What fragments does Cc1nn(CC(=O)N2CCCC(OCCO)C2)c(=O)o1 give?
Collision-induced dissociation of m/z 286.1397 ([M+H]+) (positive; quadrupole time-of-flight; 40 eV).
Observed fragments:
strong (>30%): 84.0812 113.0351 96.0811
medium (5-30%): 137.0717 82.0652 110.0598
weak (<5%): 139.0868 98.0715 69.0445 111.0925 180.1140 109.0404 80.0491 126.0665 141.0300 94.0652
Ion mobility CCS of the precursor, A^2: 158.2
